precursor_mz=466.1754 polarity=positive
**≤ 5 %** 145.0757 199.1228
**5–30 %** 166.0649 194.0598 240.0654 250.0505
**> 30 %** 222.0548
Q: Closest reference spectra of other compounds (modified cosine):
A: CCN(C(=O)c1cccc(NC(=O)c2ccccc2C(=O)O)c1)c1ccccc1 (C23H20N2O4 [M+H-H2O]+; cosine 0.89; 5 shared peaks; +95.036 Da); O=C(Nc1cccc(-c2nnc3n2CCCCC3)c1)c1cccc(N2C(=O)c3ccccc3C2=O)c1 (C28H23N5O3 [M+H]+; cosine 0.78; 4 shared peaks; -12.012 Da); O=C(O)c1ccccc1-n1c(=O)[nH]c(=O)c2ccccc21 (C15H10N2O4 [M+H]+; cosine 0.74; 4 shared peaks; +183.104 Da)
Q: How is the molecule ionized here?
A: [M+H]+
Q: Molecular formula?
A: C28H23N3O4
Q: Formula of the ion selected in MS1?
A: C28H24N3O4+
Q: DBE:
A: 19
Q: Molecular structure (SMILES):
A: O=C1Nc2ccccc2C1C1CCN(C(=O)c2cccc(N3C(=O)c4ccccc4C3=O)c2)CC1
Q: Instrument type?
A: Orbitrap ID-X
Q: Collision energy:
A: 60% (normalized)
